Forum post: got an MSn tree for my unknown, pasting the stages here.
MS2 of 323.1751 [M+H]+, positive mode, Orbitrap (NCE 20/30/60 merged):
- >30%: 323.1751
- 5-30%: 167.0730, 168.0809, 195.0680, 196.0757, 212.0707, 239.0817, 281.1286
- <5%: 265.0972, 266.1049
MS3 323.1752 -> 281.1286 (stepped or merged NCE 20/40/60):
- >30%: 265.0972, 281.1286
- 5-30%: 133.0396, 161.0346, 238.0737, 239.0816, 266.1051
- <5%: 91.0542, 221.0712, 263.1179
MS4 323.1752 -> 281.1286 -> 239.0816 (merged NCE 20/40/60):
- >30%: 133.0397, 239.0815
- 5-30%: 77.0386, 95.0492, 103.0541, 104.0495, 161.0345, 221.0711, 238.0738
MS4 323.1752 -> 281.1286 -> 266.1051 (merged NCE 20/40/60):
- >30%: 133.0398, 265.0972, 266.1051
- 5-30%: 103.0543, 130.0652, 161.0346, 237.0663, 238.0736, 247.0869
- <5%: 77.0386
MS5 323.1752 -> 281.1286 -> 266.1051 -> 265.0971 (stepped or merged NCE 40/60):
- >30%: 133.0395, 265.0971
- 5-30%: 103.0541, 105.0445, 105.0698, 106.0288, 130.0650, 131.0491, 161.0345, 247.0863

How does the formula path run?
C20H23N2O2+ -(C3H6)-> C17H17N2O2+ -(C3H6)-> C14H11N2O2+
C20H23N2O2+ -(C3H6)-> C17H17N2O2+ -(CH3)-> C16H14N2O2+ -(H)-> C16H13N2O2+
1. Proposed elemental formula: C20H22N2O2
2. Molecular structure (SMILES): CCCCCCNC(=O)c1cc(-c2ccco2)nc2ccccc12
